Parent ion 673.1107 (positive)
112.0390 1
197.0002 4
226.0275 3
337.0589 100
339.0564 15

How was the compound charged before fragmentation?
[2M+H]+
Monoisotopic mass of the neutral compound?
336.0513
Give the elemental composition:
C15H13ClN2O5
Which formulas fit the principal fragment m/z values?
337.0589 C15H14ClN2O5+; 197.0002 C9H6ClO3+
Resolved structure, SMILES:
NC(=O)c1coc(CNC(=O)c2cc(Cl)c3c(c2)OCCO3)c1
Instrument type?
Bruker timsTOF Pro 2
Collision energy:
20 eV
Collision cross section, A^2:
237.5
